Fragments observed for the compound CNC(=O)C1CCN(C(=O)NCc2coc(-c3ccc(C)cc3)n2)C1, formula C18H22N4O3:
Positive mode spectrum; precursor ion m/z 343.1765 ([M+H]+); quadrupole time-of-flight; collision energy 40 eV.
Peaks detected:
70.065 0.03,
91.054 0.04,
98.060 0.56,
100.076 0.47,
111.092 0.06,
115.054 0.09,
117.070 1.00,
119.049 0.09,
129.103 0.50,
144.081 0.34,
155.082 0.05,
172.076 0.40,
215.082 0.04
CCS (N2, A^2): 183.0
